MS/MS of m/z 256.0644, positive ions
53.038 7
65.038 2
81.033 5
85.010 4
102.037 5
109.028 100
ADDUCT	[M+H]+
FORMULA	C11H13NO4S
SMILES	Cc1ccoc1C(=O)NC1(C(=O)O)CCSC1
INSTRUMENT	Orbitrap ID-X
COLLISION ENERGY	60% (normalized)
